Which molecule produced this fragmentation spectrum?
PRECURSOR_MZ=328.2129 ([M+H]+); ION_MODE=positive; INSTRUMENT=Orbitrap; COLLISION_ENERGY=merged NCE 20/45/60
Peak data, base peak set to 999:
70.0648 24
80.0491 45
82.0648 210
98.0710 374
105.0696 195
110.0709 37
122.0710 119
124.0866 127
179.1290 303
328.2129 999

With [M+H]+ as the ion type, we get M = 328.2129 - 1.0073 = 327.2056.
Q: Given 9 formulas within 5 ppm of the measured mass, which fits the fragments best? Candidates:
C18H33NS2 +0.6 ppm, 33%
C18H25N5O -0.9 ppm, 100%
C13H25F4N5 +3.1 ppm, 42%
C17H29NO5 +3.2 ppm, 33%
C15H26FN5O2 -4.4 ppm, 100%
Tied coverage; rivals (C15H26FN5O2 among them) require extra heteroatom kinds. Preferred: C18H25N5O, -0.9 ppm, RDBE 9.
Fragment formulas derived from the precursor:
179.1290 C9H15N4+, loss of C9H11NO
124.0866 C6H10N3+, loss of C12H16N2O
122.0710 C6H8N3+, loss of C12H18N2O
105.0696 C8H9+, loss of C10H17N5O
98.0710 C4H8N3+, loss of C14H18N2O
82.0648 C5H8N+, loss of C13H18N4O
80.0491 C5H6N+, loss of C13H20N4O
Proposed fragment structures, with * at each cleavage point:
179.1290 *CN1CCN(c2nccn2C)CC1
105.0696 *Cc1ccc(C)cc1
98.0710 *N(*)c1nccn1C
In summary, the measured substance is Cc1ccc(CNC(=O)CN2CCN(c3nccn3C)CC2)cc1, of composition C18H25N5O.
